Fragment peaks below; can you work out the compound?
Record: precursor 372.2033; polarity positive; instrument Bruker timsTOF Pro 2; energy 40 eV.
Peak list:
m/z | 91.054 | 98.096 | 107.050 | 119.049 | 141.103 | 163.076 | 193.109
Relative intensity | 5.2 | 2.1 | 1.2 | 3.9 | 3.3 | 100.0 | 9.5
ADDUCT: [M+H]+
FORMULA: C19H25N5O3
SMILES: CC(NC(=O)N1CCCC(Cn2ccnn2)C1)c1ccc2c(c1)OCCO2
